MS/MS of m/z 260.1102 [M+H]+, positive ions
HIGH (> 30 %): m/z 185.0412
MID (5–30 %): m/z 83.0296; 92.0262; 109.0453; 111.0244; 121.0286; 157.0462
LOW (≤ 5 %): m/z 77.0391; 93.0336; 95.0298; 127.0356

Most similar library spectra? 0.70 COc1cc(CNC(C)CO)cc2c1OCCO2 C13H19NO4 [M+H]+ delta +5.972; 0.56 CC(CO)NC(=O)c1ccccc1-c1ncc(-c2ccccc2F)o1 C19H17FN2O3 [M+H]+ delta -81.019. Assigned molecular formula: C12H15F2NO3. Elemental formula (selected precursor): C12H16F2NO3+. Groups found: amide, alcohol, benzene ring. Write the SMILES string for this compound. C(NC(=O)c1ccc(OCC(F)F)cc1)C(C)O. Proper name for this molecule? 4-(2,2-difluoroethoxy)-N-[(2S)-2-hydroxypropyl]benzamide. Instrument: Bruker timsTOF Pro 2. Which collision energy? 40 eV. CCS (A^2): 160.1.
